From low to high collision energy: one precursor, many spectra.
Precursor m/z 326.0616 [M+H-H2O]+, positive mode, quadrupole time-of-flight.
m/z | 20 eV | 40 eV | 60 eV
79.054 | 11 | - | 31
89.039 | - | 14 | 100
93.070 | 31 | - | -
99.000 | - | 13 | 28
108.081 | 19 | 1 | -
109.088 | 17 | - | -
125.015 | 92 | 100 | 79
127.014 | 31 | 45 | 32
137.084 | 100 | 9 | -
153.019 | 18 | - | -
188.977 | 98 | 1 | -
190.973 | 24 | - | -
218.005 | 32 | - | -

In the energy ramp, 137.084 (C8H11NO+) starts as the base peak and 89.039 (C7H5+) ends as it.
Q: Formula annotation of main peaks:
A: 218.005 C8H9ClNO2S+, 188.977 C7H6ClO2S+, 137.084 C8H11NO+, 125.015 C7H6Cl+, 109.088 C7H11N+, 108.081 C7H10N+, 93.070 C7H9+, 89.039 C7H5+
Q: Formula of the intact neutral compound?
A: C15H18ClNO4S
Q: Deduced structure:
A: Cc1cccc(Cl)c1S(=O)(=O)N1CCC2(CC1)CC2C(=O)O
